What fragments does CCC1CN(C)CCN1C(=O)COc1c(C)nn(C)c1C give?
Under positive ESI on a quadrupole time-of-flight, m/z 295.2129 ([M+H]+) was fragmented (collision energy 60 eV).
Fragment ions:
Intense at m/z 112.100 [C6H12N2+], 98.097 [C6H12N+], 98.084 [C5H10N2+], 98.061 [C5H8NO+], 97.076 [C5H9N2+], 84.081 [C5H10N+], 82.066 [C5H8N+].
Moderate at m/z 129.139 [C7H17N2+], 127.087 [C6H11N2O+], 125.071 [C6H9N2O+], 123.092 [C7H11N2+], 111.092 [C6H11N2+], 109.077 [C6H9N2+], 86.097 [C5H12N+], 83.061 [C4H7N2+], 70.066 [C4H8N+].
